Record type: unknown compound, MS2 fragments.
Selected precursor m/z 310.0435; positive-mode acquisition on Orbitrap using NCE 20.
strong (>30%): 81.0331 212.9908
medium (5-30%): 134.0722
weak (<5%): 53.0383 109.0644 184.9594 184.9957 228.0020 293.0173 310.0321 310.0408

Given [M+H]+, one obtains M = 310.0435 - 1.0073 = 309.0362 Da.
The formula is C14H16BrNO2 (-0.7 ppm, RDBE 7).
The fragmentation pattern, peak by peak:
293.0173 C14H14BrO2+, loss of ammonia (H3N)
212.9908 C9H10BrO+, loss of C5H7NO
134.0722 C9H10O+, loss of C5H7BrNO
81.0331 C5H5O+, loss of C9H12BrNO
Interpreted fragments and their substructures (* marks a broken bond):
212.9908 *Cc1cc(Br)ccc1OCC
134.0722 *Cc1cc(*)ccc1OCC
81.0331 *Cc1ccco1
Output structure CCOc1ccc(Br)cc1CNCc1ccco1, formula C14H16BrNO2.
